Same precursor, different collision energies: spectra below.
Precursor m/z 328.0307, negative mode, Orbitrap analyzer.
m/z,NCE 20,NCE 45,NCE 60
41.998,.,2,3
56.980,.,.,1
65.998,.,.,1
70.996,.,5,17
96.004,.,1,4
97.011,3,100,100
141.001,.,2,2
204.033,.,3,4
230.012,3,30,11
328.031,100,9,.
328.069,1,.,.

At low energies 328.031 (C16H11ClN3OS-) dominates the spectrum; 97.011 (C5H5S-) does so at high energies.
- In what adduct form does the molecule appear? [M-H]-
- Peak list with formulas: 230.012 C11H5ClN3O-, 97.011 C5H5S-
- Provide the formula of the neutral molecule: C16H12ClN3OS
- Give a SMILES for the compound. c1(C)ccsc1C(=O)Nc1cnc(-c2ccc(Cl)cc2)nc1
- So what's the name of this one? N-[2-(4-chlorophenyl)pyrimidin-5-yl]-3-methylthiophene-2-carboxamide
